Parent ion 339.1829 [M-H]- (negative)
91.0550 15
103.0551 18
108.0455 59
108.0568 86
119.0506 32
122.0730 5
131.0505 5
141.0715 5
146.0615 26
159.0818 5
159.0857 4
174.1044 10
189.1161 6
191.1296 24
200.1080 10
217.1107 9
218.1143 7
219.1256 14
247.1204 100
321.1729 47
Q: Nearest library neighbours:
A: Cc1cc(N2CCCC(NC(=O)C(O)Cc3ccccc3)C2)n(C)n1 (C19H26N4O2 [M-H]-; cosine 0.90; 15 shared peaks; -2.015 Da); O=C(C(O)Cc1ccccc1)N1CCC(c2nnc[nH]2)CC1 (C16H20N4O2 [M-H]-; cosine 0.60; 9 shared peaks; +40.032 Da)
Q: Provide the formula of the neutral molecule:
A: C19H24N4O2
Q: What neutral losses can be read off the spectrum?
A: H2O (water) to 321.1729, C7H8 (toluene) to 247.1204
Q: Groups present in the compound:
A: amide; alcohol; benzene ring; piperidine
Q: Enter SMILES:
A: O=C(NC1CCCN(c2ccc(C)nn2)C1)C(O)Cc1ccccc1
Q: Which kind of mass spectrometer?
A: Bruker timsTOF Pro 2
Q: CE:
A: 40 eV
Q: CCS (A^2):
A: 199.2
